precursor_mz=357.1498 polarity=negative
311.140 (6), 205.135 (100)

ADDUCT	[M+HCOO]-
NEUTRAL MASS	312.1508
FORMULA	C15H24N2O3S
PRECURSOR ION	C16H25N2O5S-
NEUTRAL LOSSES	CH2O2 (formic acid from the adduct) to 311.140
SMILES	CC(C)CC(NC(=O)NCCS(C)(=O)=O)c1ccccc1
INSTRUMENT	Bruker timsTOF Pro 2
COLLISION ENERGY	20 eV
CCS	186.7
